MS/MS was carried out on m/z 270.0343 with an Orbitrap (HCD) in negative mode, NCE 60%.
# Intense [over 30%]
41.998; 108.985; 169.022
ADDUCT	[M-H]-
NEUTRAL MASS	271.0411
FORMULA	C12H11ClFNO3
SMILES	c1(C2C(C(=O)O)CC(=O)N2C)ccc(Cl)c(F)c1
